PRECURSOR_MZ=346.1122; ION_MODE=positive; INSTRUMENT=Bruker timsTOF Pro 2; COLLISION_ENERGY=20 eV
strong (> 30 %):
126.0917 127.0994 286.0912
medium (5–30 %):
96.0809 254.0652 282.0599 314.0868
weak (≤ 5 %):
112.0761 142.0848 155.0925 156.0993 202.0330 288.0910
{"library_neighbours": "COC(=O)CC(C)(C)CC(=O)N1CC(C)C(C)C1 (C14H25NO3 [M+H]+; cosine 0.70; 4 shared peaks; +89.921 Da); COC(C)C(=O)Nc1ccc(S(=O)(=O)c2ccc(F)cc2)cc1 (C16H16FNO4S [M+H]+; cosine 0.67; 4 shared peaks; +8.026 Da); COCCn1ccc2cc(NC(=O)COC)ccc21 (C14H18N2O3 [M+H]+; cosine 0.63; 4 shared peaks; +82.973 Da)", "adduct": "[M+H]+", "candidate_formulas": "C15H20FNO5S (+0.9 ppm), C13H17F2N5O2S (-6.3 ppm), C13H23ClF2NO3P (-6.6 ppm), C13H20ClN5O2S (+6.7 ppm); 71 CHNOPSFCl formulas within 10 ppm", "formula": "C15H20FNO5S", "fragments": "286.0912 C13H17FNO3S+, 127.0994 C7H13NO+, 126.0917 C7H12NO+", "groups": "ester; methoxy; sulfonamide; benzene ring; piperidine; aryl fluoride", "smiles": "COCC1(C(=O)OC)CCCCN1S(=O)(=O)c1cccc(F)c1"}
